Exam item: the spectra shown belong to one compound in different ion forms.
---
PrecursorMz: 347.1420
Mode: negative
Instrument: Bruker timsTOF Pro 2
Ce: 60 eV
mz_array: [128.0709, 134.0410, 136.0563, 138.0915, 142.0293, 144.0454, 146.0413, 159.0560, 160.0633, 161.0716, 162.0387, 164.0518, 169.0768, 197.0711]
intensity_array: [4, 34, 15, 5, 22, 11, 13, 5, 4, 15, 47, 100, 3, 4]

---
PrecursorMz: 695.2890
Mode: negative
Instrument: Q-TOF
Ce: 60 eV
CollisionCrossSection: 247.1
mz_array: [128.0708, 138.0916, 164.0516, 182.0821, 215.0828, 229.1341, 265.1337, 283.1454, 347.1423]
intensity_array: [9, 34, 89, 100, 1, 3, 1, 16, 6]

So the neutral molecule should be 348.1493 from 347.1420 as [M-H]-, 348.1481 from 695.2890 as [2M-H]-.
What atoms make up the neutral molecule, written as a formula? C18H21FN2O4. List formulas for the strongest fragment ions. from the [2M-H]- precursor, 283.1454 C17H19N2O2-, 182.0821 C9H12NO3-, 164.0516 C9H7FNO-, 138.0916 C8H12NO-, 128.0708 C6H10NO2-. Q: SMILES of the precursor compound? O=C(O)C1CCCN(C(=O)CCN2C(=O)CCc3cc(F)ccc32)C1.
